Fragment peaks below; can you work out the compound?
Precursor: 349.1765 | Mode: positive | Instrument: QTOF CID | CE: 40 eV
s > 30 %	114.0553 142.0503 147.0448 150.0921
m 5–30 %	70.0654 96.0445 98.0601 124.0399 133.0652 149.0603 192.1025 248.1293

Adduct [M+H]+ -> M = 349.1765 - 1.0073 = 348.1692 Da
Formula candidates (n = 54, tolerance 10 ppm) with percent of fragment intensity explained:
C11H24N8O3S 0.0 ppm, 87%
C18H24N2O5 +2.0 ppm, 100%
C12H25N6O4P +5.0 ppm, 87%
C11H21FN8O4 +6.4 ppm, 87%
With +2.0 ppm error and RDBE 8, C18H24N2O5 fits the fragments better than the alternatives.
Reading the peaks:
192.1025 C11H14NO2+, loss of C7H11NO3
150.0921 C9H12NO+, loss of C9H13NO4
147.0448 C9H7O2+, loss of C9H18N2O3
142.0503 C6H8NO3+, loss of C12H17NO2
114.0553 C5H8NO2+, loss of C13H17NO3
Suggested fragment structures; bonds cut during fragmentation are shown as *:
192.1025 *C(NC(C)=O)c1ccccc1OCC
150.0921 *NC(*)c1ccccc1OCC
142.0503 *C(=O)N1CCC(C(=O)O)C1
114.0553 *N1CCC(C(=O)O)C1
All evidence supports C18H24N2O5 with the connectivity CCOc1ccccc1C(CC(=O)N1CCC(C(=O)O)C1)NC(C)=O.
